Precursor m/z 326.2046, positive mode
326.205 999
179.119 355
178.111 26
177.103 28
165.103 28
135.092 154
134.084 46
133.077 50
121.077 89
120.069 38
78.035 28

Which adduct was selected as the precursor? [M+H]+
Theoretical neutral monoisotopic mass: 325.1966
From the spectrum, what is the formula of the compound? C17H25F2N3O
Can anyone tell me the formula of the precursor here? C17H26F2N3O+
Major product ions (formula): 179.119 C10H15N2O+, 135.092 C8H11N2+, 134.084 C8H10N2+
Functional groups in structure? secondary amine; pyridine; morpholine
Structure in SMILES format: c1nc(N2CCOCC2)ccc1CNC1CCCCCC1(F)F
MS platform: Bruker timsTOF Pro 2
Energy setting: 20/40/60 eV combined
Collision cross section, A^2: 182.1
